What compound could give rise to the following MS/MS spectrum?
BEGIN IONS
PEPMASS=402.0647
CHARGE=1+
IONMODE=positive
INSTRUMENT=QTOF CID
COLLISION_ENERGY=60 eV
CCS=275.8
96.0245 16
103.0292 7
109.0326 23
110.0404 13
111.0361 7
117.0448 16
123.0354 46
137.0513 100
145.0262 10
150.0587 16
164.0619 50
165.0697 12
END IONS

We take [M+H]+, so the intact neutral weighs 402.0647 - 1.0073 = 401.0574 Da.
Taking C15H11F4N5O2S from the 207 candidates at 10 ppm (+1.2 ppm error, RDBE 11).
Interpreting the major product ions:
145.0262 C7H4F3+, loss of C8H8FN5O2S
110.0404 C6H5FN+, loss of C9H7F3N4O2S
Fragment-to-structure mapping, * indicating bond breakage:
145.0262 *c1ccccc1C(F)(F)F
110.0404 *Nc1cc(*)ccc1F
ID: Cc1nnnn1-c1ccc(F)c(NS(=O)(=O)c2ccccc2C(F)(F)F)c1  FORMULA: C15H11F4N5O2S
